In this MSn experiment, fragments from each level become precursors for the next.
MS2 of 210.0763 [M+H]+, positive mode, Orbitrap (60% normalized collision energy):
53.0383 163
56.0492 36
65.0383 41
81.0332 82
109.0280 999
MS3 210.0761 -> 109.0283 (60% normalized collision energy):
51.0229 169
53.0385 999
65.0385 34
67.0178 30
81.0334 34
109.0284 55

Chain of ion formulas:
C10H12NO4+ -(C4H7NO2)-> C6H5O2+
Question: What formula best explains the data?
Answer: C10H11NO4
Question: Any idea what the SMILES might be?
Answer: Cc1ccoc1C(=O)NC1(C(=O)O)CC1
